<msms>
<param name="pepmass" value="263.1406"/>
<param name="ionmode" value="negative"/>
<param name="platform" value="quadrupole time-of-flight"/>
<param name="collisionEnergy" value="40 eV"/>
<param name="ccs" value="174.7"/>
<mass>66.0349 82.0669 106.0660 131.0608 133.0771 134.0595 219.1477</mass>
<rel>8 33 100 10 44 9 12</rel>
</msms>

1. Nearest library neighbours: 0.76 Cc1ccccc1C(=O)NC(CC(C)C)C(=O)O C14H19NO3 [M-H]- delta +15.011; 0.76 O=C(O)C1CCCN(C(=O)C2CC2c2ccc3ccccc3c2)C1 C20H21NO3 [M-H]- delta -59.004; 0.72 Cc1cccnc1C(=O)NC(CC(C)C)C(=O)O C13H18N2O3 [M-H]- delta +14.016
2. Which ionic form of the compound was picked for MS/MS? [M-H]-
3. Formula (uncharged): C14H20N2O3
4. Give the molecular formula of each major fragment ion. 133.0771 C8H9N2-, 106.0660 C7H8N-, 82.0669 C5H8N-
5. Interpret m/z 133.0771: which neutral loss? C6H10O3
6. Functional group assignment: carboxylic acid; amide; pyridine
7. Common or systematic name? (2S)-2-[(4,6-dimethylpyridin-2-yl)formamido]-4-methylpentanoic acid
8. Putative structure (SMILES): Cc1cc(C)nc(C(=O)NC(CC(C)C)C(=O)O)c1
